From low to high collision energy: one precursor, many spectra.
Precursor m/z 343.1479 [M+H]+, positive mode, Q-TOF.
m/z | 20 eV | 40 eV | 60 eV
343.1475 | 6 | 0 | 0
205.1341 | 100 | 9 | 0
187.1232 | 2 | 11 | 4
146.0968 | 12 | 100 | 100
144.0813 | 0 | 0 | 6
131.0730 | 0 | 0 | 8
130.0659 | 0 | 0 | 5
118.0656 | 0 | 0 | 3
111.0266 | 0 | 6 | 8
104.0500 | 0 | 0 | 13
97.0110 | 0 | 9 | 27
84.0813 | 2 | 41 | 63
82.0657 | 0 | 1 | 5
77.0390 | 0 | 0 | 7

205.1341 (C12H17N2O+) is most intense at low collision energy but is overtaken by 146.0968 (C10H12N+) at high collision energy.
What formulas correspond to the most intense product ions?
205.1341 C12H17N2O+, 187.1232 C12H15N2+, 146.0968 C10H12N+, 104.0500 C7H6N+, 97.0110 C5H5S+, 84.0813 C5H10N+
Which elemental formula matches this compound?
C19H22N2O2S
Deduced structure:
CN(C(=O)CCc1ccsc1)C1CCCN(c2ccccc2)C1=O
